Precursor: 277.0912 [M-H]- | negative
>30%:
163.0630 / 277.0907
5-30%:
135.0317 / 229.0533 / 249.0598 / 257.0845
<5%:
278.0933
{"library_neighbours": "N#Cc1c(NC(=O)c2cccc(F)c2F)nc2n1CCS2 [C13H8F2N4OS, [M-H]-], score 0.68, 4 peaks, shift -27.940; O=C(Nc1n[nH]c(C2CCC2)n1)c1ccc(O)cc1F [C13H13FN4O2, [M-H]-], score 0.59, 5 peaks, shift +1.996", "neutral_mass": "278.0979", "candidate_formulas": "C13H12F2N4O (+2.0 ppm), C10H13F3N4O2 (-2.1 ppm), C15H18O3S (+2.9 ppm), C14H21Cl2F (-7.0 ppm); 26 CHNOPSFCl formulas within 10 ppm", "formula": "C13H12F2N4O", "precursor_ion": "C13H11F2N4O-", "groups": "amide; benzene ring; aryl fluoride", "smiles": "O=C(Nc1n[nH]c(C2CCC2)n1)c1cc(F)ccc1F", "instrument": "Bruker timsTOF Pro 2", "collision_energy": "20 eV", "ccs": "164.6"}
